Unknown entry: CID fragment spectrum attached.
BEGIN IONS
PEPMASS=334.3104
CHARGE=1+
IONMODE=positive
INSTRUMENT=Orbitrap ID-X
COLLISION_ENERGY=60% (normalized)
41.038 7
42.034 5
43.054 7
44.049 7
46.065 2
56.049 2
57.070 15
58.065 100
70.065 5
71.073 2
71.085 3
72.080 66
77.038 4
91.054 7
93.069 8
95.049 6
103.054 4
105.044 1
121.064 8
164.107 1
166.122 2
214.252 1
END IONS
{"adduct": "[M]+", "formula": "C22H40NO+", "name": "Domiphen", "smiles": "CCCCCCCCCCCC[N+](C)(C)CCOc1ccccc1"}
